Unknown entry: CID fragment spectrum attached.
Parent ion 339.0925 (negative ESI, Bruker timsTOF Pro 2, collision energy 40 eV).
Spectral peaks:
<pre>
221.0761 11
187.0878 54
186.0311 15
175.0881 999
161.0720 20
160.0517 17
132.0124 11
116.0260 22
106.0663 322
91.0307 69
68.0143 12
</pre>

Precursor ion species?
[M-H]-
Molecular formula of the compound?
C17H16N4O2S
Structure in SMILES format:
Cc1ccc(NC(=O)C2CSCN2C(=O)c2c[nH]c(C#N)c2)cc1
